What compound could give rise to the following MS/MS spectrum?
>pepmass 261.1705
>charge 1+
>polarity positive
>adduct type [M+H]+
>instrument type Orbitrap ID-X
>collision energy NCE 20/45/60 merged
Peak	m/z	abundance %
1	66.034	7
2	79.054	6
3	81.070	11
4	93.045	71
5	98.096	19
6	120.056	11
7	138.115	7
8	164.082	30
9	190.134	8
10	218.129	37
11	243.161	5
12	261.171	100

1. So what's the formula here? C14H20N4O
2. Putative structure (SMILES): Cc1nccc(C(=O)N2CCN3CCCCC3C2)n1
